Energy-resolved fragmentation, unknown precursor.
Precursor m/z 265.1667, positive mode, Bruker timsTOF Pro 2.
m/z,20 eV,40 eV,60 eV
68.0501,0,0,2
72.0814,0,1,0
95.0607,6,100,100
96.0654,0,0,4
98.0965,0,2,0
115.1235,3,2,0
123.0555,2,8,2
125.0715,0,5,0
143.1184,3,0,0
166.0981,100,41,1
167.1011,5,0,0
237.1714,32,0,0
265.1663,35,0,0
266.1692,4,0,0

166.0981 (C8H12N3O+) is most intense at low collision energy but is overtaken by 95.0607 (C5H7N2+) at high collision energy.
ADDUCT	[M+H]+
FRAGMENTS	237.1714 C12H21N4O+; 166.0981 C8H12N3O+; 95.0607 C5H7N2+
FORMULA	C13H20N4O2
SMILES	CCCC1C(=O)NCCN1C(=O)Cc1cnn(C)c1
